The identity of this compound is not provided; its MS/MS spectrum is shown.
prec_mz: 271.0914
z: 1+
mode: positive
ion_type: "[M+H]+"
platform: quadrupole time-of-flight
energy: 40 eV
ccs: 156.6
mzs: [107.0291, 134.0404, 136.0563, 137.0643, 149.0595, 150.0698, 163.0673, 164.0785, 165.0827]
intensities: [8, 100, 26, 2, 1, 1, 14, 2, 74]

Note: [M+H]+ assumed; M = 271.0914 - 1.0073 = 270.0841 Da.
Formula: C12H15FN2O2S, +1.1 ppm, RDBE 6 (one of 28 candidates at 10 ppm).
Product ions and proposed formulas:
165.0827 C9H10FN2+, loss of C3H6O2S
163.0673 C9H8FN2+, loss of C3H8O2S
136.0563 C8H7FN+, loss of C4H9NO2S
134.0404 C8H5FN+, loss of C4H11NO2S
107.0291 C7H4F+, loss of C5H12N2O2S
Substructure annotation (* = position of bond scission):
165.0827 *N(C)Cc1ccc(F)cc1C#N
163.0673 *N(C)Cc1ccc(F)cc1C#N
136.0563 *Cc1ccc(F)cc1C#N
134.0404 *Cc1ccc(F)cc1C#N
Structure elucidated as CCCS(=O)(=O)N(C)Cc1ccc(F)cc1C#N; its formula is C12H15FN2O2S.
